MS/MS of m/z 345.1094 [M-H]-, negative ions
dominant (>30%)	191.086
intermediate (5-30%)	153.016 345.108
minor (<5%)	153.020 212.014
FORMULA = C15H20F2N2O3S
FRAGMENTS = 191.086 C7H15N2O2S-; 153.016 C8H3F2O-
GROUPS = amide; sulfonamide; benzene ring; piperidine; aryl fluoride
SMILES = CS(=O)(=O)NCC1CCCN(C(=O)Cc2cc(F)ccc2F)C1
INSTRUMENT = Bruker timsTOF Pro 2
COLLISION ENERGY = 20 eV
CCS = 188.0
